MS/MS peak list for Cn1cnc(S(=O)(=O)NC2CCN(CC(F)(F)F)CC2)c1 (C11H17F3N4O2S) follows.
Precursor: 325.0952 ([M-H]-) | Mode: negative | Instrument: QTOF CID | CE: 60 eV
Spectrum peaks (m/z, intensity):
strong (>30%): 160.019 [C4H6N3O2S-] 145.008 [C4H5N2O2S-] 81.046 [C4H5N2-] 77.966 [NO2S-]
medium (5-30%): 255.093 [C10H15N4O2S-] 237.045 212.051 [C8H10N3O2S-] 200.050 [C7H10N3O2S-] 186.034 [C6H8N3O2S-] 63.963 [O2S-]
weak (<5%): 230.039 227.061 [C8H11N4O2S-] 225.044 [C8H9N4O2S-] 211.030 82.017
